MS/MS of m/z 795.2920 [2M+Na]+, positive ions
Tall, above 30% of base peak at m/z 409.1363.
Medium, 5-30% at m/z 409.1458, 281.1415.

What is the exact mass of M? 386.1510. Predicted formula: C20H23ClN4O2. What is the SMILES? OC(COc1ccc(Cl)cc1)CN1CCCC(c2nnc3ccccn23)C1. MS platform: Bruker timsTOF Pro 2. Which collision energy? 60 eV. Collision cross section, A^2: 269.6.
